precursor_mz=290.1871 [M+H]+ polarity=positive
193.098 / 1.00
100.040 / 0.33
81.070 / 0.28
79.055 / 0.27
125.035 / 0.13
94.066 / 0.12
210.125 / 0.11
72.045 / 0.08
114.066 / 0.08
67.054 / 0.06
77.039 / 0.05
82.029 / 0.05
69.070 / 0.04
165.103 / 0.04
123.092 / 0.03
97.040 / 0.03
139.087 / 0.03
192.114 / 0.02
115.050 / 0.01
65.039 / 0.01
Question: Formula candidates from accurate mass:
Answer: C9H23N9S (+0.4 ppm), C16H23N3O2 (+2.8 ppm), C14H28NO3P (-3.0 ppm), C9H20FN9O (+8.1 ppm), C11H21F2N7 (-9.8 ppm); 10 CHNOPSFCl formulas within 10 ppm
Question: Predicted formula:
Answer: C16H23N3O2
Question: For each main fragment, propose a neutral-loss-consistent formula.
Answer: 210.125 C10H16N3O2+, 193.098 C10H13N2O2+, 125.035 C5H5N2O2+, 94.066 C6H8N+, 81.070 C6H9+, 79.055 C6H7+, 72.045 C3H6NO+, 67.054 C5H7+
Question: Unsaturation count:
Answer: 7
Question: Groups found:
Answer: amide
Question: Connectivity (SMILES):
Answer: O=C(CCc1nnc(C2CCCC2)o1)N1CCC12CCC2
Question: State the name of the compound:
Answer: 1-{1-azaspiro[3.3]heptan-1-yl}-3-(5-cyclopentyl-1,3,4-oxadiazol-2-yl)propan-1-one
Question: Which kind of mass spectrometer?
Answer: Bruker timsTOF Pro 2
Question: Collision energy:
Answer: 40 eV
Question: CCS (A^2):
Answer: 176.7
